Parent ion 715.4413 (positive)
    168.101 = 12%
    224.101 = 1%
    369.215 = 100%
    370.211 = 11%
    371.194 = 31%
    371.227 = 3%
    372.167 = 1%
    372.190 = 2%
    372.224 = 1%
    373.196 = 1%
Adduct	[2M+Na]+
Formula	C20H30N2O3
Precursor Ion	C40H60N4NaO6+
Smiles	N(CC1(C)CCCc2ccccc21)C(=O)N(C)CC1(O)CCOCC1
Instrument	Bruker timsTOF Pro 2
Collision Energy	40 eV
Ccs	262.9
